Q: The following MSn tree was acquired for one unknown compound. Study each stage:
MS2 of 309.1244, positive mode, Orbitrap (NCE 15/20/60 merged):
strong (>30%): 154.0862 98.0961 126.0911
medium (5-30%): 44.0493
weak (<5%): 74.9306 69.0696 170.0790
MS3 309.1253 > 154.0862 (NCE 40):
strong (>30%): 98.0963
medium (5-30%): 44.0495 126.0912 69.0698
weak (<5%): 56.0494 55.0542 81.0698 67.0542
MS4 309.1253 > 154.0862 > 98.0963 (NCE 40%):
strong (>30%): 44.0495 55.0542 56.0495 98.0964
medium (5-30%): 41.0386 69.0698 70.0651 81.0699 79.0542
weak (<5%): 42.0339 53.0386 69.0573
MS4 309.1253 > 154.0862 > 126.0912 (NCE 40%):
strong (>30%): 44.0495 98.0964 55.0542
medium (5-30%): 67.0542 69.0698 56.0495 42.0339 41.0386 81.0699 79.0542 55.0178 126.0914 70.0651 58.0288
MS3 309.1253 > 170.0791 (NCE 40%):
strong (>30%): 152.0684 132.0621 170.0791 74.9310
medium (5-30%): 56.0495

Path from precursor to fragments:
C15H18FN2O4+ -(C7H6FNO2)-> C8H12NO2+ -(C2O2)-> C6H12N+
C15H18FN2O4+ -(C7H6FNO2)-> C8H12NO2+ -(CO)-> C7H12NO+
ADDUCT: [M+H]+
FORMULA: C15H17FN2O4
SMILES: c1c(NC(=O)CN2CCCCCC2=O)ccc(F)c1C(=O)O
